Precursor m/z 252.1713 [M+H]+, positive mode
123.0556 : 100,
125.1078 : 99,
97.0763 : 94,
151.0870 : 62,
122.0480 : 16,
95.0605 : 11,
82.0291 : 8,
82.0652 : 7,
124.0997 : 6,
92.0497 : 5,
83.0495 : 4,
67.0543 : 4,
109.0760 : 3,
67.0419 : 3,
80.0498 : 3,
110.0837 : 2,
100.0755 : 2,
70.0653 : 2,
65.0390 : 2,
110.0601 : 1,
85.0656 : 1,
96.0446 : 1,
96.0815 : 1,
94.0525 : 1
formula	C13H21N3O2
smiles	CCn1nc(C)c(C(=O)NCC2CCCO2)c1C
instrument	Bruker timsTOF Pro 2
collision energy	40 eV
ccs	164.2
